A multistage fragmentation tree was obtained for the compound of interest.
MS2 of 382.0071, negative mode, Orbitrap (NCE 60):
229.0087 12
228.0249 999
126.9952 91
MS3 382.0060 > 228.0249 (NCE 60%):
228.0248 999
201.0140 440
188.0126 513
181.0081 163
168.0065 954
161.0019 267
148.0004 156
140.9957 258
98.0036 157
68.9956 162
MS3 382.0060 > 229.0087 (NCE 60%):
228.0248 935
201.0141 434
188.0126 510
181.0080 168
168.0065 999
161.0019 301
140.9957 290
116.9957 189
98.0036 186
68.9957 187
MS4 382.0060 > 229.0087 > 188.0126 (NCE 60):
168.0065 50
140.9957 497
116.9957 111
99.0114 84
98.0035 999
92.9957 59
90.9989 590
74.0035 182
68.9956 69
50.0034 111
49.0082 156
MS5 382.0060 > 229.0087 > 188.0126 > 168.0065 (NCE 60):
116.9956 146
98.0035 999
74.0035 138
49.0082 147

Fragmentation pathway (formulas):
C15H7ClF6NO2- -(C7H3ClO2)-> C8H4F6N-
- Determine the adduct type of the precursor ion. [M-H]-
- Molecular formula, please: C15H8ClF6NO2
- Proposed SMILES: O=C(Nc1cc(C(F)(F)F)cc(C(F)(F)F)c1)c1cc(Cl)ccc1O
